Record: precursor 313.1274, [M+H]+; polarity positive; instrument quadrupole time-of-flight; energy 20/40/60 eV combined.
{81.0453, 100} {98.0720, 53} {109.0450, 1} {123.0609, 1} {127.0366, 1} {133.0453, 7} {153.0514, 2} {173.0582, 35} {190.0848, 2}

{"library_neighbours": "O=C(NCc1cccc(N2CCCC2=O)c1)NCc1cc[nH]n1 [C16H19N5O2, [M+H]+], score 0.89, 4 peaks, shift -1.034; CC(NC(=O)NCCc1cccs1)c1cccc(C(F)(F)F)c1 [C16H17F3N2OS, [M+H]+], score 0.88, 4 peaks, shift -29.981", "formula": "C14H15F3N4O", "fragments": "173.0582 C9H8F3+, 98.0720 C4H8N3+, 81.0453 C4H5N2+", "smiles": "Cc1cc(C(F)(F)F)ccc1CNC(=O)NCc1cc[nH]n1"}
